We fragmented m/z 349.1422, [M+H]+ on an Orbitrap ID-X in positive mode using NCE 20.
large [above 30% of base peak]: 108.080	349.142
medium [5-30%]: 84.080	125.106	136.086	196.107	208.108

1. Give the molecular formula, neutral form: C17H21ClN4O2
2. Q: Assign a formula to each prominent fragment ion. 136.086 C7H10N3+; 84.080 C5H10N+
3. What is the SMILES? Clc1cccc(CC(=O)NC2CCc3nnn(C)c3C2)c1OCC
